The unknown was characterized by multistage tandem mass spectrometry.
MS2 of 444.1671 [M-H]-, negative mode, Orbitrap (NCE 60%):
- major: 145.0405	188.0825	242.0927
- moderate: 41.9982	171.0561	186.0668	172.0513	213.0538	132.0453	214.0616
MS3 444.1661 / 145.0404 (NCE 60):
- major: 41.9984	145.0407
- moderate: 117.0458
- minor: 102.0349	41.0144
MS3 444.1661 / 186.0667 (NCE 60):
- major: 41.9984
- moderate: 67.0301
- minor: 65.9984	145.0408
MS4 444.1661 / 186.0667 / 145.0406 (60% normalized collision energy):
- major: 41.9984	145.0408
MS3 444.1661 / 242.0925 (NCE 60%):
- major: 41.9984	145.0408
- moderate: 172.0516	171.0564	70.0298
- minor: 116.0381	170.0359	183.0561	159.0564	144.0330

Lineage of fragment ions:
C24H22N5O4-, minus C16H17N3O3 gives C8H5N2O-
C24H22N5O4-, minus C14H14N2O3 gives C10H8N3O-, minus C2H3N gives C8H5N2O-
C24H22N5O4-, minus C11H10N2O2 gives C13H12N3O2-
Question: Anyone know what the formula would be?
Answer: C24H23N5O4
Question: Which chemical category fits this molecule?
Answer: Benzodiazines
Question: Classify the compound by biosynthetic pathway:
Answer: Alkaloids > Anthranilic acid alkaloids
Question: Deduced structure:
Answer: CC1NC2N(C1=O)c1ccccc1C2(O)CC1C(=O)NC(C)c2nc3ccccc3c(=O)n21
Question: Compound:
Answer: Fumiquinazoline a
Question: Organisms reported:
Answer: Aspergillus fumigatus
